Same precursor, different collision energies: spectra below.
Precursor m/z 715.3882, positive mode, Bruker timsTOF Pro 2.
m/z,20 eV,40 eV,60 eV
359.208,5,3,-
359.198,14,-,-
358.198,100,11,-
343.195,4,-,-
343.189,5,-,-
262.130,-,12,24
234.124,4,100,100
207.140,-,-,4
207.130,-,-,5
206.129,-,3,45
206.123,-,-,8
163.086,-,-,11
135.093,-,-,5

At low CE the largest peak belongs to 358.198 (C17H24N7O2+); by high CE, 234.124 (C12H16N3O2+) is largest.
adduct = [2M+H]+
fragments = 358.198 C17H24N7O2+, 262.130 C12H16N5O2+, 234.124 C12H16N3O2+, 206.129 C11H16N3O+, 163.086 C9H11N2O+
formula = C17H23N7O2
smiles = CCN1C(=O)CC(C(=O)N2CCn3ncnc3C2)C1c1cnn(C)c1C
